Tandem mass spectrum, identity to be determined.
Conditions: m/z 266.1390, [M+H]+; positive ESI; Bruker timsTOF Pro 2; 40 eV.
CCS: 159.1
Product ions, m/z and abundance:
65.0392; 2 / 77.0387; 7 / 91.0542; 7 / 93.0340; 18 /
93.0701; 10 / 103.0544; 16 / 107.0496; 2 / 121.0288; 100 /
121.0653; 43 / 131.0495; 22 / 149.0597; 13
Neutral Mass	265.1314
Precursor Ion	C14H20NO4+
Fragments	131.0495 C9H7O+; 121.0653 C8H9O+; 121.0288 C7H5O2+
Diagnostic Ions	77.0387 = phenyl
Formula	C14H19NO4
Rdbe	6
Groups	carboxylic acid, amide, benzene ring
Smiles	c1ccc(OCC)c(C(=O)NC(C(=O)O)C(C)C)c1
